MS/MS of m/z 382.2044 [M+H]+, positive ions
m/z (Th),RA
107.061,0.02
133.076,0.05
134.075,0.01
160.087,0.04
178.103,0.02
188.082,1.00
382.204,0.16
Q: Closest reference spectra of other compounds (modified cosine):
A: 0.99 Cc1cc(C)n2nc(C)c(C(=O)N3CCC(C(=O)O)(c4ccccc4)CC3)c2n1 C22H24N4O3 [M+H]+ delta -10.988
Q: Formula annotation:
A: C21H24FN5O
Q: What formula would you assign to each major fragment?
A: 188.082 C10H10N3O+, 160.087 C9H10N3+
Q: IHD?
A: 12
Q: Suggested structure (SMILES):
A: Cc1cc(C)n2nc(C)c(C(=O)NC3CCN(c4cccc(F)c4)CC3)c2n1
Q: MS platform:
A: Bruker timsTOF Pro 2
Q: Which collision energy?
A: 20/40/60 eV combined
Q: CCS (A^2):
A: 194.2
